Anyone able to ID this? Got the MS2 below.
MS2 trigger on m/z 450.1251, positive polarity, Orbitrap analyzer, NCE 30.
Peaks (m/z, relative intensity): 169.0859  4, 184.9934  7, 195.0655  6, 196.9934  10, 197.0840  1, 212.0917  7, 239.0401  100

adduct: [M+H]+
formula: C21H24ClN3O4S
groups: amide; methoxy; aniline nitrogen; benzene ring; pyrrolidine; aryl chloride
smiles: C1CCN(c2c(Cl)cccc2NC(=S)NC(=O)c2cc(OC)c(OC)c(OC)c2)C1
